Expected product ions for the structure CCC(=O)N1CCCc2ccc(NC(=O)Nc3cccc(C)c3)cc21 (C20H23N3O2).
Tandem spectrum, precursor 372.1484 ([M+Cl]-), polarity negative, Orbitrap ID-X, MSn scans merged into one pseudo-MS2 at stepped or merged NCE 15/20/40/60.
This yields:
strong (>30%): 147.093 203.119 336.172 372.148
medium (5-30%): 106.066 119.062 143.061
weak (<5%): 145.077 146.048 173.072 175.088
